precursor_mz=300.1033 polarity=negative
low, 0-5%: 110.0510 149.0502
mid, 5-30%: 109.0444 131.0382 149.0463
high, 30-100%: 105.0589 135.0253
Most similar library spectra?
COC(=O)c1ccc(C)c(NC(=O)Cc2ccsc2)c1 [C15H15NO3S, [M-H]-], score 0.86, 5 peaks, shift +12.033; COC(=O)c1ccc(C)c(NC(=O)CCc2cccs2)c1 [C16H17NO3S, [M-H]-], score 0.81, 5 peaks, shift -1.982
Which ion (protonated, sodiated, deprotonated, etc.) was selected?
[M-H]-
Monoisotopic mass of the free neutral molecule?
301.1114
Molecular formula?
C17H16FNO3
Note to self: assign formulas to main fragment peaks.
149.0463 C8H7NO2-, 135.0253 C8H4FO-, 105.0589 C7H7N-
Structure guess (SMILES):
c1(F)ccc(CC(=O)Nc2cc(C(=O)OC)ccc2C)cc1
MS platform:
Bruker timsTOF Pro 2
Which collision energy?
60 eV
Collision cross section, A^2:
175.3
